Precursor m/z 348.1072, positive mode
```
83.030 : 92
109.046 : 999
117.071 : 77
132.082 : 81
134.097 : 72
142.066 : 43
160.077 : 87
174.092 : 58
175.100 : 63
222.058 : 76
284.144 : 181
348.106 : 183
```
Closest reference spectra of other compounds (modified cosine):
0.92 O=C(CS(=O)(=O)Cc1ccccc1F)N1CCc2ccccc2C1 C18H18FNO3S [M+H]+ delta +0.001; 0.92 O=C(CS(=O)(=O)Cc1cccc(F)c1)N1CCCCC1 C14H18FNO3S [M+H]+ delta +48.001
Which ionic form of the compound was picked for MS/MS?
[M+H]+
Formula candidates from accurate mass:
C18H18FNO3S (+2.2 ppm), C10H22NO10P (+5.2 ppm), C8H13F4N7O4 (+9.8 ppm); 83 CHNOPSFCl formulas within 10 ppm
State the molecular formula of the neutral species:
C18H18FNO3S
Fragment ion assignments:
222.058 C11H12NO2S+, 175.100 C11H13NO+, 174.092 C11H12NO+, 109.046 C7H6F+
functional_groups:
amide, sulfone, benzene ring, aryl fluoride
Candidate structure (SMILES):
O=C(CS(=O)(=O)Cc1cccc(F)c1)N1CCc2ccccc2C1
What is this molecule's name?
2-[(3-fluorophenyl)methanesulfonyl]-1-(1,2,3,4-tetrahydroisoquinolin-2-yl)ethan-1-one
Instrument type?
Bruker timsTOF Pro 2
Energy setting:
stepped 20/40/60 eV
CCS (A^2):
171.3
